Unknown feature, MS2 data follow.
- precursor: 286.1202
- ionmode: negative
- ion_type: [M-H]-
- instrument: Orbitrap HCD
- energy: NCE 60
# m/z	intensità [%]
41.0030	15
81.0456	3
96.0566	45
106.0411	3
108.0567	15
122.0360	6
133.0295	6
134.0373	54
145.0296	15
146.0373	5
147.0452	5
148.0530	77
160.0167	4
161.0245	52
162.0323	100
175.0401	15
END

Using [M-H]-, the arithmetic 286.1202 + 1.0073 gives 287.1275 Da for M.
Of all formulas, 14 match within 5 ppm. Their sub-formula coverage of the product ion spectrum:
C7H19ClFN7O2 +0.7 ppm, 81%
C8H17N9OS -0.7 ppm, 100%
C15H17N3O3 +1.7 ppm, 100%
C12H18FN3O4 -2.3 ppm, 80%
Parsimony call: C15H17N3O3 (+1.7 ppm, RDBE 9) beats C8H17N9OS, which covers the fragments equally but needs more heteroatom kinds.
Annotated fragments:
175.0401 C10H7O3-, loss of C5H9N3
148.0530 C9H8O2-, loss of C6H8N3O
145.0296 C9H5O2-, loss of C6H11N3O
134.0373 C8H6O2-, loss of C7H10N3O
133.0295 C8H5O2-, loss of C7H11N3O
122.0360 C5H4N3O-, loss of C10H12O2
108.0567 C5H6N3-, loss of C10H10O3
96.0566 C4H6N3-, loss of C11H10O3
41.0030 C2HO-, loss of C13H15N3O2
Pieces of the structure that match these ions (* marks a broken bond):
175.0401 *Oc1ccc2c(c1)CC(C(*)=O)CO2
148.0530 *Oc1ccc2c(c1)CC(*)CO2
145.0296 *Oc1ccc2c(c1)CC(*)CO2
122.0360 *C(=O)Nc1cc(C)[nH]n1
Record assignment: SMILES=COc1ccc2c(c1)CC(C(=O)Nc1cc(C)[nH]n1)CO2; formula=C15H17N3O3
